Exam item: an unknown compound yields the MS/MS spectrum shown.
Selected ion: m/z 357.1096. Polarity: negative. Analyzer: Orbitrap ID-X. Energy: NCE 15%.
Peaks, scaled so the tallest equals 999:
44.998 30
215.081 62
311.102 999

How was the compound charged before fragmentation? [M+HCOO]-. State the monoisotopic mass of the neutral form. 312.1110. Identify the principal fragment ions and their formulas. 311.102 C17H15N2O4-. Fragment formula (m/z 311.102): C17H15N2O4-. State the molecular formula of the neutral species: C17H16N2O4. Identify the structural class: Indoles and derivatives / Indoles. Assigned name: Piromelatine. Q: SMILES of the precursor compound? COc1ccc2[nH]cc(CCNC(=O)c3cc(=O)cco3)c2c1.
